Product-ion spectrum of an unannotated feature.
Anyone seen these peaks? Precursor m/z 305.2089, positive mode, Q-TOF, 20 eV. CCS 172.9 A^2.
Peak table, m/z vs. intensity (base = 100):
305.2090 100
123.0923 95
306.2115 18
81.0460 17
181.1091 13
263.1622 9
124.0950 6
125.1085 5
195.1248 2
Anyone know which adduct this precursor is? [M+H]+. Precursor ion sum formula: C15H25N6O+. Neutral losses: C3H6 (propene) to 263.1622. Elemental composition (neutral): C15H24N6O. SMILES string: COC1CN(Cc2ccnn2C(C)C)CC1c1cn(C)nn1.
